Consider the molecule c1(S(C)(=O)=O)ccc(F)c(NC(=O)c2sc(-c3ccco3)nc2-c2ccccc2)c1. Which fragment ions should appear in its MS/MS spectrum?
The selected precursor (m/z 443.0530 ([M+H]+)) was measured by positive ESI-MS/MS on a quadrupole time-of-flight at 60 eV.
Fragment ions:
89.039, 14.6
91.054, 14.0
133.011, 100.0
135.018, 13.1
200.052, 13.7 <C12H10NS+>
226.033, 13.6
228.046, 11.4
254.028, 39.6
CCS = 191.0
